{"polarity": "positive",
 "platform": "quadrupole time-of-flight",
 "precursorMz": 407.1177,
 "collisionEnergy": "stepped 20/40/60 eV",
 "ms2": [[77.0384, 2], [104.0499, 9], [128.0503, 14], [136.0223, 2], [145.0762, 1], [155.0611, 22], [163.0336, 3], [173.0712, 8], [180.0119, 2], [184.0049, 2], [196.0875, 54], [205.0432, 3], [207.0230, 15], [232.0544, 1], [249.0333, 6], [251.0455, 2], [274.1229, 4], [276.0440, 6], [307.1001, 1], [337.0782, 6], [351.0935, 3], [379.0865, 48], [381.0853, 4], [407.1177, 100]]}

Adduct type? [M+H]+
Give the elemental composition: C21H18N4O3S
Proposed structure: c1(C)nc(Oc2cnc(-c3ccccc3)nc2)c2c(C)c(C(=O)OCC)sc2n1
